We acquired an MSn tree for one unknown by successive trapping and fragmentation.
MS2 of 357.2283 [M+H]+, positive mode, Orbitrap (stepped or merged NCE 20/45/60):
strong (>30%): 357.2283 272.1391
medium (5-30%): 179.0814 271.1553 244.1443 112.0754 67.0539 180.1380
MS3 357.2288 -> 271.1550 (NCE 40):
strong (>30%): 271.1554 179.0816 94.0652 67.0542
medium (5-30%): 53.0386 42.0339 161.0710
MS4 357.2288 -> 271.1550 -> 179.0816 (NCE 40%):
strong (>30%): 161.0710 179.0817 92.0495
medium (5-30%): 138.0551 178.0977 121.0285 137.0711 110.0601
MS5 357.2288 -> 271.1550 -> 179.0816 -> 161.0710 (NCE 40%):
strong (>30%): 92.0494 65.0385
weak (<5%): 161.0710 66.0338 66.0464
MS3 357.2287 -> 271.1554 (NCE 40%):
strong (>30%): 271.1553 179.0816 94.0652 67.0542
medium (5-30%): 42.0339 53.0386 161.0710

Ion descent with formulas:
C20H29N4O2+ -(C5H10O)-> C15H19N4O+
C20H29N4O2+ -(C5H10O)-> C15H19N4O+
- What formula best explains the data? C20H28N4O2
- Putative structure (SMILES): C1CCN(c2nc(C)nc3oc(C)c(C)c23)CC1C(=O)NC1CCCC1
- Can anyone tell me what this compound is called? N-CYCLOPENTYL-1-{2,5,6-TRIMETHYLFURO[2,3-D]PYRIMIDIN-4-YL}PIPERIDINE-3-CARBOXAMIDE
